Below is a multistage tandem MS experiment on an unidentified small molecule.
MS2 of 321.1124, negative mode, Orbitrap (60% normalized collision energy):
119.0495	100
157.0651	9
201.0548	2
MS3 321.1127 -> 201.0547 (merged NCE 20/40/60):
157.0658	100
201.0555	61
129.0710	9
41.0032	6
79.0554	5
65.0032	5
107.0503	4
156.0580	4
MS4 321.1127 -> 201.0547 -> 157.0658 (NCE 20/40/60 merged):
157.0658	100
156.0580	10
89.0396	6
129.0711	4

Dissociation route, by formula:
C20H17O4- -(C8H8O)-> C12H9O3- -(CO2)-> C11H9O-
{"adduct": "[M-H]-", "formula": "C20H18O4", "np_class": "Shikimates and Phenylpropanoids / Flavonoids / Chalcones", "smiles": "CC1(C)C=Cc2c(ccc(C(=O)C=Cc3ccc(O)cc3)c2O)O1", "name": "Isobavachromene", "reported_from": "Dorstenia poinsettifolia, Dorstenia barteri, Dorstenia mannii and 8 more"}
